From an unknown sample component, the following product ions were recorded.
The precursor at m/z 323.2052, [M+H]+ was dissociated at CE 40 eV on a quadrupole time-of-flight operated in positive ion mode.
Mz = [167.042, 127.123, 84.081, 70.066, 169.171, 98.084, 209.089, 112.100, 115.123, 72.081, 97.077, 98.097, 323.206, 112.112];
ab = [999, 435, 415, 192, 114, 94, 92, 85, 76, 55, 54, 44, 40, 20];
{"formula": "C17H24F2N4", "name": "4-({2-[(4-ethylpiperazin-1-yl)methyl]propyl}amino)-3,5-difluorobenzonitrile", "smiles": "CCN1CCN(CC(C)CNc2c(F)cc(C#N)cc2F)CC1"}
